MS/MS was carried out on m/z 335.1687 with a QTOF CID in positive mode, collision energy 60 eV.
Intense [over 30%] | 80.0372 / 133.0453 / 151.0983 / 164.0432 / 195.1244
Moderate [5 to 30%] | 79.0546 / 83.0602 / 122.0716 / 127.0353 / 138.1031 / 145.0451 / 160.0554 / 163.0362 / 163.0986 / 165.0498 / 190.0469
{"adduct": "[M+H]+", "neutral_mass": "334.1605", "formula": "C17H20F2N4O", "precursor_ion": "C17H21F2N4O+", "fragments": "195.1244 C9H15N4O+, 164.0432 C10H6F2+, 133.0453 C9H6F+", "groups": "alcohol; benzene ring; pyrrolidine; aryl fluoride", "smiles": "CCc1nnc(N2CC(O)CC2c2cc(F)ccc2F)nc1CC"}
